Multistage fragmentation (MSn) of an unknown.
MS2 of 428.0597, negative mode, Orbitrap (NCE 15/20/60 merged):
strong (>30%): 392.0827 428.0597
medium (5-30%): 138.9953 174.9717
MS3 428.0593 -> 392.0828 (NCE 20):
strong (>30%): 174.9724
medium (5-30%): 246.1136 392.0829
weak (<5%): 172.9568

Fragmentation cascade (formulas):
C20H21Cl3NO3- -(ClH)-> C20H20Cl2NO3-
Which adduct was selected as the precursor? [M+Cl]-. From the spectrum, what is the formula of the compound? C20H21Cl2NO3. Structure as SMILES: O=C(NCC1(c2ccccc2)CCOCC1)C(O)c1cc(Cl)cc(Cl)c1.
